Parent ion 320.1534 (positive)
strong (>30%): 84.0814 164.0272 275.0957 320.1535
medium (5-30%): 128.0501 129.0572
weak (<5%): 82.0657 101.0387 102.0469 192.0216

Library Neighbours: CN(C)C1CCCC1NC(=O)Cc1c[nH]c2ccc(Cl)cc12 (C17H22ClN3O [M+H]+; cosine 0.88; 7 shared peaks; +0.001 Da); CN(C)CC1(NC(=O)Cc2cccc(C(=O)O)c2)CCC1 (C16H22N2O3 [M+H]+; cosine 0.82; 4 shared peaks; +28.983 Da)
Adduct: [M+H]+
Candidate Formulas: C17H22ClN3O (+3.1 ppm), C11H23F2NO7 (+5.8 ppm), C12H19F6N3 (-6.9 ppm); 33 CHNOPSFCl formulas within 10 ppm
Formula: C17H22ClN3O
Smiles: O=C(Cc1c[nH]c2cc(Cl)ccc12)N1CCC(C)(N(C)C)C1
Instrument: Bruker timsTOF Pro 2
Collision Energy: stepped 20/40/60 eV
Ccs: 167.2
